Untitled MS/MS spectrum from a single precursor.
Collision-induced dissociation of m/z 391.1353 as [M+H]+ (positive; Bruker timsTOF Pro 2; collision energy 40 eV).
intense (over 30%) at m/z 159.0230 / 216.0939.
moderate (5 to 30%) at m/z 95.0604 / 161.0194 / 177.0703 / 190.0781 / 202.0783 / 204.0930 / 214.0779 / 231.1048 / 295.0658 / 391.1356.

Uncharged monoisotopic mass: 390.1274. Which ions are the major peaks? 216.0939 C12H11FN3+; 202.0783 C11H9FN3+; 190.0781 C10H9FN3+. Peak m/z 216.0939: C12H11FN3+. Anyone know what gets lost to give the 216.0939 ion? C5H9N3O2S. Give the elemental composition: C17H19FN6O2S. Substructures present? sulfonamide; benzene ring; pyrazole; aryl fluoride. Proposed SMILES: CCn1cc(S(=O)(=O)NC2CCc3nnc(-c4ccc(F)cc4)n3C2)cn1.
